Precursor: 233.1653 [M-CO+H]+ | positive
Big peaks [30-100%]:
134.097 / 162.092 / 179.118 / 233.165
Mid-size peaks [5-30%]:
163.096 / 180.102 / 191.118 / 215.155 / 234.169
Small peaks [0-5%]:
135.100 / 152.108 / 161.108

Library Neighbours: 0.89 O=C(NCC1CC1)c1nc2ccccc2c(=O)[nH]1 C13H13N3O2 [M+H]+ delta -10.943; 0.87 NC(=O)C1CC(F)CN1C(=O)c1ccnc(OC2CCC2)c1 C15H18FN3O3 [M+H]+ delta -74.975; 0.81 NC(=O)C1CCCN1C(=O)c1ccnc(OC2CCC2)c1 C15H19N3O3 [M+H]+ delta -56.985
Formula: C15H20N2O2
Fragments: 215.155 C14H19N2+, 191.118 C11H15N2O+, 179.118 C10H15N2O+, 162.092 C10H12NO+, 161.108 C10H13N2+, 152.108 C9H14NO+, 134.097 C9H12N+
Neutral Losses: H2O (water) to 215.155
Name: N-[(1R,2R)-1-amino-2,3-dihydro-1H-inden-2-yl]-2-(cyclopropylmethoxy)acetamide
Smiles: NC1c2ccccc2CC1NC(=O)COCC1CC1
Instrument: Bruker timsTOF Pro 2
Collision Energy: 20 eV
Ccs: 161.7
